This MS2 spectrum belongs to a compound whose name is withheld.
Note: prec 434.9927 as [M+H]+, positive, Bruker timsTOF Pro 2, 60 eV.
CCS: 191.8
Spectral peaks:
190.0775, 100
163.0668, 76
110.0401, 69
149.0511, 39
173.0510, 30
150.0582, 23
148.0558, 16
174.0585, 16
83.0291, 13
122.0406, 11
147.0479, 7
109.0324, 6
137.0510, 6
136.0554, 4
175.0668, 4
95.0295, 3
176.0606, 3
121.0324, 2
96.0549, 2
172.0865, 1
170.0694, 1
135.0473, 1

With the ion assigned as [M+H]+, the free molecule has mass 434.9927 - 1.0073 = 433.9854.
The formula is C17H12BrFN4O2S (+1.4 ppm, RDBE 13).
Annotated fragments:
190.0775 C10H9FN3+, loss of C7H4BrNO2S
175.0668 C10H8FN2+, loss of C7H5BrN2O2S
173.0510 C10H6FN2+, loss of C7H7BrN2O2S
163.0668 C9H8FN2+, loss of C8H5BrN2O2S
Compound: 3-bromo-5-cyano-N-[1-(4-fluorophenyl)-3-methyl-1H-pyrazol-5-yl]benzene-1-sulfonamide. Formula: C17H12BrFN4O2S. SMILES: Cc1cc(NS(=O)(=O)c2cc(Br)cc(C#N)c2)n(-c2ccc(F)cc2)n1.
